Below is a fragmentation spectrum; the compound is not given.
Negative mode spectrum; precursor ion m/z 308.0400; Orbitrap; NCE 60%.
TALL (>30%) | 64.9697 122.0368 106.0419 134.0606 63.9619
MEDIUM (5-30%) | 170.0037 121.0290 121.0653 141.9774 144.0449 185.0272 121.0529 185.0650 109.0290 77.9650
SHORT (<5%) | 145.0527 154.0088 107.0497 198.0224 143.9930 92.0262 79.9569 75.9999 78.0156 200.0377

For [M-H]- the neutral molecule weighs 308.0400 + 1.0073 = 309.0473.
Mass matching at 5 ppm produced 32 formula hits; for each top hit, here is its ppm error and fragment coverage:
C6H14ClF2N5O3S -0.4 ppm, 96%
C14H12FNO4S +0.5 ppm, 95%
C10H17ClN3O2PS +1.7 ppm, 97%
C11H13F2NO5S -3.2 ppm, 100%
C17H11NO3S +4.2 ppm, 95%
C10H17ClN3O2PS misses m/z 79.9569; C11H13F2NO5S gets it as O3S-.
Formula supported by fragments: C11H13F2NO5S, -3.2 ppm, RDBE 5.
Explaining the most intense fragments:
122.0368 C7H6O2-, loss of C4H6F2NO3S
121.0290 C7H5O2-, loss of C4H7F2NO3S
106.0419 C7H6O-, loss of C4H6F2NO4S
64.9697 HO2S-, loss of C11H11F2NO3
63.9619 O2S-, loss of C11H12F2NO3
Fragmentation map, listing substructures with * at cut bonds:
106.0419 *c1ccc(OC)cc1*
Compound: c1(S(=O)(=O)NCC(F)F)ccc(OC)cc1CC(=O)O; Formula: C11H13F2NO5S
